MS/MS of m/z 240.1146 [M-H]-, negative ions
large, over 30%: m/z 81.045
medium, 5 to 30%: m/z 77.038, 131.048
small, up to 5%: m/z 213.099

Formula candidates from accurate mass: C14H15N3O (+1.5 ppm), C11H16FN3O2 (-3.2 ppm), C9H15F4N3 (+6.9 ppm); 9 CHNOPSFCl formulas within 10 ppm. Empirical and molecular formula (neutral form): C14H15N3O. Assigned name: 3-methyl-N-(2-phenylcyclopropyl)-1H-pyrazole-5-carboxamide. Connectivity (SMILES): Cc1cc(C(=O)NC2CC2c2ccccc2)[nH]n1. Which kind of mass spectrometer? Bruker timsTOF Pro 2. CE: 40 eV. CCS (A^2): 164.5.
